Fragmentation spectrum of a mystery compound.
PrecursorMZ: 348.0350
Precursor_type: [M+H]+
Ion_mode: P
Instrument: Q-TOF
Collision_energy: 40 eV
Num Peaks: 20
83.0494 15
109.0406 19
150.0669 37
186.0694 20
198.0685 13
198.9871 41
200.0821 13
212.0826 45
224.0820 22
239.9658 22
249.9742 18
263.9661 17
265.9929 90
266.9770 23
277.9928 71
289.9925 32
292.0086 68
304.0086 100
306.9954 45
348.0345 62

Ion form [M+H]+; neutral M computed as 348.0350 - 1.0073 = 347.0277.
Elemental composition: C15H14BrN3O2, +2.3 ppm, RDBE 10.
How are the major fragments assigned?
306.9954 C12H10BrN3O2+, loss of C3H5
304.0086 C13H11BrN3O+, loss of C2H4O
292.0086 C12H11BrN3O+, loss of C3H4O
289.9925 C12H9BrN3O+, loss of C3H6O
277.9928 C11H9BrN3O+, loss of C4H6O
265.9929 C10H9BrN3O+, loss of C5H6O
150.0669 C7H8N3O+, loss of C8H7BrO
Result: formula C15H14BrN3O2, SMILES Brc1ccccc1Oc1cc(N2C3COCC2C3)ncn1
